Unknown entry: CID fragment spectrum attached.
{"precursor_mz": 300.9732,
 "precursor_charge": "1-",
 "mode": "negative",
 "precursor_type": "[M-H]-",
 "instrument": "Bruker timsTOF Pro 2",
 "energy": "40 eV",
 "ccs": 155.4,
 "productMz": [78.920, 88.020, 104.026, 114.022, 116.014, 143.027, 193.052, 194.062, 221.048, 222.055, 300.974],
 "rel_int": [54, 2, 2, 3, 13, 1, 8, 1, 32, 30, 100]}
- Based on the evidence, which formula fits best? C12H7BrN4O
- Inferred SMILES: O=c1[nH]c(-c2ccncn2)nc2ccc(Br)cc12
